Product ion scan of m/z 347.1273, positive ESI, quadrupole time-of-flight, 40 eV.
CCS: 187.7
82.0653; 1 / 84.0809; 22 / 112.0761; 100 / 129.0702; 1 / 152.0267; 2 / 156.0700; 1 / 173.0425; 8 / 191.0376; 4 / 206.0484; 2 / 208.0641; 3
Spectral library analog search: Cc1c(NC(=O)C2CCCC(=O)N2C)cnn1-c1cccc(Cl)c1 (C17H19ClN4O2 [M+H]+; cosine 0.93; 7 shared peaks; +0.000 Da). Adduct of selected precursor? [M+H]+. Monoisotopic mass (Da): 346.1197. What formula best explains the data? C17H19ClN4O2. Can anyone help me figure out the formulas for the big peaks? 191.0376 C10H8ClN2+; 112.0761 C6H10NO+; 84.0809 C5H10N+. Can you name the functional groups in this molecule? amide, lactam, benzene ring, pyrazole, aryl chloride. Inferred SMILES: c1cc(Cl)ccc1-n1ncc(NC(=O)C2CCCC(=O)N2C)c1C.
